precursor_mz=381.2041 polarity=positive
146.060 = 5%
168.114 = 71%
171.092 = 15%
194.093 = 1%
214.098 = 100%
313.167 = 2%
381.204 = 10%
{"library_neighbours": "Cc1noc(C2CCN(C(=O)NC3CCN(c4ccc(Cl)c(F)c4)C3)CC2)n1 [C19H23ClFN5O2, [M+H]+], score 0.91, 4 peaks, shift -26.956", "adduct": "[M+H]+", "formula": "C20H24N6O2", "precursor_ion": "C20H25N6O2+", "smiles": "C1CC(c2nc(C)no2)CN(C(=O)NCc2ccccc2Cn2cccn2)C1", "name": "3-(3-methyl-1,2,4-oxadiazol-5-yl)-N-({2-[(1H-pyrazol-1-yl)methyl]phenyl}methyl)piperidine-1-carboxamide", "instrument": "Bruker timsTOF Pro 2", "collision_energy": "20 eV", "ccs": "184.2"}
